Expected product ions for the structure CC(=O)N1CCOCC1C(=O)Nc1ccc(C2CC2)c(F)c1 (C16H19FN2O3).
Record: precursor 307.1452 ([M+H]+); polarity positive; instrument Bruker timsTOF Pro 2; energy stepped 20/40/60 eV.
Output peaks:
strong (>30%): 86.061 [C4H8NO+] 128.071 [C6H10NO2+] 156.066 [C7H10NO3+]
medium (5-30%): 307.145 [C16H20FN2O3+]
